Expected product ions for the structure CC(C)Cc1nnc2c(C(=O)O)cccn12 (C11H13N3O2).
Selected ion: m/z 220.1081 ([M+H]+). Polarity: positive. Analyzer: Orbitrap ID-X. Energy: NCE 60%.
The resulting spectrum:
# >30%
82.0285 / 64.0180 / 91.0289 / 81.0445
# 5-30%
93.0446 / 132.0556 [C7H6N3+] / 174.1029 [C10H12N3+] / 66.0336
# <5%
118.0398 [C6H4N3+] / 131.0478 [C7H5N3+] / 220.1084 [C11H14N3O2+] / 40.0181
